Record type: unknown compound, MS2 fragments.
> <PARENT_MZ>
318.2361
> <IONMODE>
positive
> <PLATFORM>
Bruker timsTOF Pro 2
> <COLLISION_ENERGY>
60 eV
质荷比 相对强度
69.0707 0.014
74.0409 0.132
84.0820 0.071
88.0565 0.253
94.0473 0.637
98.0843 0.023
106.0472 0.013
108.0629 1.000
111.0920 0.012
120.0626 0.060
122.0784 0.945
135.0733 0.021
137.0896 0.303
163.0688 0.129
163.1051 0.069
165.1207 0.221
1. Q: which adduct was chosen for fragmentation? [M+H]+
2. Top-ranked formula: C16H29F2N3O
3. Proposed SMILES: CC1(C)CCCCC1NC(=O)N1CCCN(CC(F)F)CC1
